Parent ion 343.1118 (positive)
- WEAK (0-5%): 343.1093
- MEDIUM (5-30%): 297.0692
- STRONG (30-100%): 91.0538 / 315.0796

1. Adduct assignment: [M+H]+
2. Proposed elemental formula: C18H18N2O3S
3. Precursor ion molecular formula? C18H19N2O3S+
4. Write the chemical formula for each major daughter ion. 315.0796 C16H15N2O3S+, 297.0692 C16H13N2O2S+, 91.0538 C7H7+
5. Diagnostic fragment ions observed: 91.0538 = benzyl/tropylium
6. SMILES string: CCOC(=O)c1sc(C)c2c(=O)n(Cc3ccccc3)c(C)nc12
7. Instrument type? Orbitrap ID-X
8. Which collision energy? 30% (normalized)
